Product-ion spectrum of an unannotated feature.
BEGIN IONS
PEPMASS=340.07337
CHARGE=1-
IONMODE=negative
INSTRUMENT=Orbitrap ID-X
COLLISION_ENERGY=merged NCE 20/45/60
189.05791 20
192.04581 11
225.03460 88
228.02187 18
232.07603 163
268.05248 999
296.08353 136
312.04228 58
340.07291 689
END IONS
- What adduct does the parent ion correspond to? [M-H]-
- State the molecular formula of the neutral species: C19H16ClNO3
- Canonical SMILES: O=C(O)c1c[nH]c2cc(Cl)c(-c3ccc(C4(O)CCC4)cc3)cc12
